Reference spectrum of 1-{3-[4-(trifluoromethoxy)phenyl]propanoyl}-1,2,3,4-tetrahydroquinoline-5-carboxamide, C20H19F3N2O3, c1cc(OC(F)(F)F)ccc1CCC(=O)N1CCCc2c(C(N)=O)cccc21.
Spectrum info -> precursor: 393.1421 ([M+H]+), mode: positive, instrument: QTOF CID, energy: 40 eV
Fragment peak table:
big peaks (above 30% of base peak) at m/z 106.0655	134.0970	175.0373.
mid-size peaks (5-30%) at m/z 160.0762	177.1032	189.0530	307.1454	350.1370.
Collision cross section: 189.1
